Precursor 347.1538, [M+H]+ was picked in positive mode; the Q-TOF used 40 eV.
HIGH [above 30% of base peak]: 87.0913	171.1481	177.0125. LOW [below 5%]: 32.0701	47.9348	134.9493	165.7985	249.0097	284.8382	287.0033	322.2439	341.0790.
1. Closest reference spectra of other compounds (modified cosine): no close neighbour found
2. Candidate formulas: C17H22N4O2S (+0.5 ppm), C9H21ClF2N8O2 (+6.1 ppm), C14H26N4O2S2 (-9.2 ppm); 68 CHNOPSFCl formulas within 10 ppm
3. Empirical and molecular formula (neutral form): C17H22N4O2S
4. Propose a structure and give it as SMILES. O=C(c1c[nH]nc1-c1ccsc1)N1CCN(C2CCOCC2)CC1
